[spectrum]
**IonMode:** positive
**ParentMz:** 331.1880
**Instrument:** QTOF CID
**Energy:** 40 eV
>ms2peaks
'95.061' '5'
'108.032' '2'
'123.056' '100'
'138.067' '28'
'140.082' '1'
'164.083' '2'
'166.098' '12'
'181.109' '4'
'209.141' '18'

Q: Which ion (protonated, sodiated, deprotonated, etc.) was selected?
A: [M+H]+
Q: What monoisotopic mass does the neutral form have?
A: 330.1804
Q: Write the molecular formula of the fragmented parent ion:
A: C16H23N6O2+
Q: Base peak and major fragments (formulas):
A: 209.141 C10H17N4O+, 166.098 C8H12N3O+, 138.067 C6H8N3O+, 123.056 C6H7N2O+, 95.061 C5H7N2+
Q: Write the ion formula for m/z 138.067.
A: C6H8N3O+
Q: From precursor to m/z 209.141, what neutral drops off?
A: C6H6N2O
Q: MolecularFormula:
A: C16H22N6O2
Q: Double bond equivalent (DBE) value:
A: 9
Q: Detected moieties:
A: amide, aniline nitrogen, piperazine, pyrazole, pyrimidine
Q: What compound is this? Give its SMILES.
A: CCOc1ccnc(N2CCN(C(=O)c3cn[nH]c3CC)CC2)n1
